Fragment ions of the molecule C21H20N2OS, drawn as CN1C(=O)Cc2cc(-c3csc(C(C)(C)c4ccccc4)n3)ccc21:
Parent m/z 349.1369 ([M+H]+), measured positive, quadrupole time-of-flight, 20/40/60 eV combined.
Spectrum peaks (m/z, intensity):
{pico 91.0550 intens. 260 [C7H7+] / pico 119.0863 intens. 119 [C9H11+] / pico 176.0536 intens. 98 / pico 231.0590 intens. 315 [C12H11N2OS+] / pico 271.0900 intens. 167 [C15H15N2OS+] / pico 333.1054 intens. 77 [C20H17N2OS+] / pico 334.1129 intens. 142 [C20H18N2OS+] / pico 349.1376 intens. 999 [C21H21N2OS+]}
Collision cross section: 187.9
